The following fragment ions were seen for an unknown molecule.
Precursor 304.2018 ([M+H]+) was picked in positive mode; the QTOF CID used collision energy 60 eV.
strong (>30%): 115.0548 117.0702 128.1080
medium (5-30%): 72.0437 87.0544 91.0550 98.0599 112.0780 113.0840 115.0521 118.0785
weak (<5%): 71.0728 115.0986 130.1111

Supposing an [M+H]+ ion, M works out to 304.2018 - 1.0073 = 303.1945 Da.
10 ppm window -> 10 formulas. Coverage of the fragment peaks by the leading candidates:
C17H25N3O2 -0.5 ppm, 95%
C14H26FN3O3 -4.3 ppm, 42%
C10H22FN9O +4.6 ppm, 46%
C13H21N9 +8.4 ppm, 70%
m/z 128.1080 fits C7H14NO+ from C17H25N3O2 but has no sub-formula in C13H21N9.
Preferred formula C17H25N3O2 -- -0.5 ppm, RDBE 7, strongest fragment support.
Peak-by-peak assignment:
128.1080 C7H14NO+, loss of C10H12N2O
117.0702 C9H9+, loss of C8H17N3O2
115.0548 C9H7+, loss of C8H19N3O2
115.0521 C4H7N2O2+, loss of C13H19N
113.0840 C6H11NO+, loss of C11H15N2O
98.0599 C5H8NO+, loss of C12H18N2O
91.0550 C7H7+, loss of C10H19N3O2; benzyl/tropylium
Cleavage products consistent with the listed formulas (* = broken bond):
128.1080 *CCNC(=O)C(C)(C)C
117.0702 *C1Cc2ccccc2C1
115.0548 *C1Cc2ccccc2C1
115.0521 *C(=O)NCCNC(*)=O
Taken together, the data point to N-(2-{[(2,3-dihydro-1H-inden-2-yl)carbamoyl]amino}ethyl)-2,2-dimethylpropanamide (C17H25N3O2; CC(C)(C)C(=O)NCCNC(=O)NC1Cc2ccccc2C1).
